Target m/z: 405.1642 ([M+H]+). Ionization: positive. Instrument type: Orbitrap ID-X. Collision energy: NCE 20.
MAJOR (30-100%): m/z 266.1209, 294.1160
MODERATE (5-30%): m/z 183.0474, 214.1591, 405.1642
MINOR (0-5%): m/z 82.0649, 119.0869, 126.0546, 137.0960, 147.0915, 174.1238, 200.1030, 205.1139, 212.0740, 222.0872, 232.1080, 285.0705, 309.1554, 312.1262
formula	C21H25FN2O3S
fragments	294.1160 C15H20NO3S+, 285.0705 C12H14FN2O3S+, 266.1209 C14H20NO2S+, 183.0474 C9H11O2S+
rdbe	10
groups	amide; sulfonamide; benzene ring; piperidine; aryl fluoride
smiles	C1CC(C(=O)Nc2ccccc2F)CN(S(=O)(=O)c2c(C)cc(C)cc2C)C1
